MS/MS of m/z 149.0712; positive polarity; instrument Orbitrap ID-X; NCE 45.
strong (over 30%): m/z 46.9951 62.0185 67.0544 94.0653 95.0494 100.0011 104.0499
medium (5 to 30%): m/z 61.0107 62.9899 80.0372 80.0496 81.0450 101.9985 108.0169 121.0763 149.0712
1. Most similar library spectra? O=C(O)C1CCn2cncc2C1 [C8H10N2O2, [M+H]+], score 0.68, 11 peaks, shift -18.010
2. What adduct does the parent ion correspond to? [M+H-H2O]+
3. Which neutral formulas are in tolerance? C8H10N2O2 (+1.6 ppm)
4. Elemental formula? C8H10N2O2
5. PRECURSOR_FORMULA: C8H9N2O+
6. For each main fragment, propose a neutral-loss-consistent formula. 121.0763 C7H9N2+; 104.0499 C7H6N+; 81.0450 C4H5N2+; 80.0372 C4H4N2+
7. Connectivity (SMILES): O=C(O)c1ncn2c1CCCC2
8. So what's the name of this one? 5H,6H,7H,8H-imidazo[1,5-a]pyridine-1-carboxylic acid
